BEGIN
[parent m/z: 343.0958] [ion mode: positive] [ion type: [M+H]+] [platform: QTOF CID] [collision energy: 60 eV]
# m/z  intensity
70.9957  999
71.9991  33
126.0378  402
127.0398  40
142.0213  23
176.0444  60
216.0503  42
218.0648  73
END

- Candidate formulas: C13H13F3N6S (+3.1 ppm), C20H13F3O2 (+5.1 ppm), C16H16F2O6 (-8.7 ppm), C13H10F4N6O (+9.7 ppm); 103 CHNOPSFCl formulas within 10 ppm
- Determine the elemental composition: C13H13F3N6S
- Translate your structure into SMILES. n1c(CN(C)c2cc(C(F)(F)F)nc3ncnn23)csc1CC
